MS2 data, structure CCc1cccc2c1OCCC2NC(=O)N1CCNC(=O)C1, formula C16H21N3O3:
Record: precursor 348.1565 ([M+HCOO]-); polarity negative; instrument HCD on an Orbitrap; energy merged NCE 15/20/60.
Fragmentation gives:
(41.998, 6) (CNO-)
(44.998, 100)
(70.029, 3) (C3H4NO-)
(99.056, 5) (C4H7N2O-)
(121.065, 12) (C8H9O-)
(302.151, 56) (C16H20N3O3-)
